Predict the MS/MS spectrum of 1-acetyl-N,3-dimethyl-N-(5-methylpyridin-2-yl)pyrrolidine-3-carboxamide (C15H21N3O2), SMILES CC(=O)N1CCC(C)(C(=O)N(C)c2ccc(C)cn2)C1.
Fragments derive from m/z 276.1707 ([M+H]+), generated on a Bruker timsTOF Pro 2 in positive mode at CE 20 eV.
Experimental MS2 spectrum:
strong (>30%): 276.171 [C15H22N3O2+] 126.092 [C7H12NO+] 84.081 [C5H10N+]
weak (<5%): 234.161 [C13H20N3O+] 167.118 [C9H15N2O+] 154.087 [C8H12NO2+] 123.092 [C7H11N2+]
CCS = 157.0
